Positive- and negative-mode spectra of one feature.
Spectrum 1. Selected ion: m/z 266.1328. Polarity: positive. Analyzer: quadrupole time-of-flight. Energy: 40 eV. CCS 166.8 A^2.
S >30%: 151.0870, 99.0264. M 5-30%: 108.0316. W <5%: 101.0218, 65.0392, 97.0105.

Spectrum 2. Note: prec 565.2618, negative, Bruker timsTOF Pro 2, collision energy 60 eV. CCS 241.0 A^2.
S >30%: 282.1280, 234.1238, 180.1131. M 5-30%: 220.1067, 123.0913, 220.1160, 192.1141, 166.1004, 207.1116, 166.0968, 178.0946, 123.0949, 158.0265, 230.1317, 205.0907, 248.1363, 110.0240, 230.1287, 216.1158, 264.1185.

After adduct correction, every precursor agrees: 283.1361 from 266.1328 as [M+H-H2O]+; 283.1345 from 565.2618 as [2M-H]-.
{"formula": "C13H21N3O2S", "fragments": "from the [M+H-H2O]+ precursor, 151.0870 C8H11N2O+, 108.0316 C5H4N2O+, 99.0264 C5H7S+", "smiles": "CC(C)Cc1cc(C(=O)NCC2(O)CCSC2)[nH]n1", "name": "N-[(3-hydroxythiolan-3-yl)methyl]-3-(2-methylpropyl)-1H-pyrazole-5-carboxamide"}
